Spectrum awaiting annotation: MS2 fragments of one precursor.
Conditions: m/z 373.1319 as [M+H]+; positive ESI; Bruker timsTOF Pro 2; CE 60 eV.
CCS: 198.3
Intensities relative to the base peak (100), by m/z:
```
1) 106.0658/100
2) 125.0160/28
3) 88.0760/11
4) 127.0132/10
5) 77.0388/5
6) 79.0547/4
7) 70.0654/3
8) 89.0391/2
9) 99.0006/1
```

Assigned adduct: [M+H]+. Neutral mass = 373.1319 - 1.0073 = 372.1246 Da.
114 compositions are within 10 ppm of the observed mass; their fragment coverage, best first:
C15H18F2N4O5 +0.3 ppm, 100%
C20H21ClN2O3 +1.5 ppm, 100%
C19H21N2O4P +2.0 ppm, 100%
C16H22F2N4S2 -2.1 ppm, 100%
No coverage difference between C20H21ClN2O3 and C15H18F2N4O5 was observed; formula = C20H21ClN2O3 (+1.5 ppm, RDBE 11).
What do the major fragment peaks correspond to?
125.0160 C7H6Cl+, loss of C13H16N2O3; chlorobenzyl
106.0658 C7H8N+, loss of C13H14ClNO3
88.0760 C4H10NO+, loss of C16H12ClNO2
79.0547 C6H7+, loss of C14H15ClN2O3
77.0388 C6H5+, loss of C14H17ClN2O3; phenyl
For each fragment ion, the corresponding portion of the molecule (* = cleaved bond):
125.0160 *Cc1ccccc1Cl
106.0658 *Cc1ccc(N*)cc1
88.0760 *N1CCOCC1
Matched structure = 2-(2-chlorophenyl)-N-{4-[2-(morpholin-4-yl)-2-oxoethyl]phenyl}acetamide, C20H21ClN2O3, N1(C(=O)Cc2ccc(NC(=O)Cc3ccccc3Cl)cc2)CCOCC1
